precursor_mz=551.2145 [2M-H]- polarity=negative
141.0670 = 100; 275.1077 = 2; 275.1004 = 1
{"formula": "C14H16N2O4", "fragments": "141.0670 C6H9N2O2-", "rdbe": "8", "smiles": "CC(C)(C)c1noc(=O)n1Cc1cccc(C(=O)O)c1", "instrument": "Bruker timsTOF Pro 2", "collision_energy": "60 eV", "ccs": "230.6"}
